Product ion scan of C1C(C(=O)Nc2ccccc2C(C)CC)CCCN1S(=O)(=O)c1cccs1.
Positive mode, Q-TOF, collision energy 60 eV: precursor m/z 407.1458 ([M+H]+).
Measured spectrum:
large, >30%: 146.958
medium, 5-30%: 98.990, 82.995, 148.953
small, <5%: 178.069, 120.081, 150.128, 175.984, 84.081, 106.065, 82.065, 83.073
